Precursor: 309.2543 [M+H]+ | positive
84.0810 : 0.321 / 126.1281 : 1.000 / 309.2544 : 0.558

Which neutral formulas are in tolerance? C18H32N2O2 (+2.1 ppm), C11H29FN8O (+7.1 ppm), C13H30F2N6 (-9.7 ppm); 6 CHNOPSFCl formulas within 10 ppm. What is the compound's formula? C18H32N2O2. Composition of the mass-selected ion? C18H33N2O2+. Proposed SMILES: CC(C)N1CCCCC1C(=O)N1CCC2(CCOCC2)CC1. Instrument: Bruker timsTOF Pro 2. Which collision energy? stepped 20/40/60 eV. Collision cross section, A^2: 179.4.
